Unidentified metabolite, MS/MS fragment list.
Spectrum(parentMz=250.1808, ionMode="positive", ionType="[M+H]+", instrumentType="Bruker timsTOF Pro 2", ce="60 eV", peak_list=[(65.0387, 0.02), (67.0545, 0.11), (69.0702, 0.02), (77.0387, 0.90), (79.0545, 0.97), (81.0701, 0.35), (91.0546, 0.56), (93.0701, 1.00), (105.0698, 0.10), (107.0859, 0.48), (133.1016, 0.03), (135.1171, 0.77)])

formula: C15H23NO2
smiles: O=C(NC12CC3CC(CC(C3)C1)C2)C1CCCO1
